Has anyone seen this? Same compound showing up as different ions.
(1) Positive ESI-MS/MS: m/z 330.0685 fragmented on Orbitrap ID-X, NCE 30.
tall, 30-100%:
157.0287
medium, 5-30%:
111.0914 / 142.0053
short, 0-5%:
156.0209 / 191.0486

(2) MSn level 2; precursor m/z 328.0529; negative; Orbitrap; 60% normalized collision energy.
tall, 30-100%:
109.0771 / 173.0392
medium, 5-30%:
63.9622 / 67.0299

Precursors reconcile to 329.0612 from 330.0685 as [M+H]+, 329.0602 from 328.0529 as [M-H]-.
Formula	C13H16ClN3O3S
Fragments	from the [M-H]- precursor, 173.0392 C6H9N2O2S-, 109.0771 C6H9N2-, 67.0299 C3H3N2-, 63.9622 O2S-
Smiles	COc1ccc(NS(=O)(=O)c2cn(C(C)C)cn2)cc1Cl
Name	N-(3-chloro-4-methoxyphenyl)-1-(propan-2-yl)-1H-imidazole-4-sulfonamide
